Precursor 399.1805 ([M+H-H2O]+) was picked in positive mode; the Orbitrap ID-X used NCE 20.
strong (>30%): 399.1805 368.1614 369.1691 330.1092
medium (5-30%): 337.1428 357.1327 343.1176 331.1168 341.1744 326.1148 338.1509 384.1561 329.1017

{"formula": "C23H28O7", "smiles": "COc1cc2c(c(OC)c1OC)-c1c(cc3c(c1OC)OCO3)CC(C)C(C)(O)C2", "name": "Schisandrol B", "main_genus": "Schisandra"}
